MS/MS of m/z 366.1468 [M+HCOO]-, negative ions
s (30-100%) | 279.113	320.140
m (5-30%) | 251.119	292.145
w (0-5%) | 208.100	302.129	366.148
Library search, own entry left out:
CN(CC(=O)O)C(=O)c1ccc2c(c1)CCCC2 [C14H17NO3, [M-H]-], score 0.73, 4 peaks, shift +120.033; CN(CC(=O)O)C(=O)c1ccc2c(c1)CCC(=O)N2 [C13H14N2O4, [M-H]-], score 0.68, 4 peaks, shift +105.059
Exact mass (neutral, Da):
321.1477
What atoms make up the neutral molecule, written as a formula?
C19H19N3O2
Equivalents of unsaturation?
12
Present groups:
amide; alcohol; nitrile; benzene ring; pyridine
Propose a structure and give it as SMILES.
Cc1ccc2nc(C3CC3)cc(C(=O)N3CC(O)(CC#N)C3)c2c1
Which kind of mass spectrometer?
Bruker timsTOF Pro 2
CE:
20 eV
CCS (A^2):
192.3
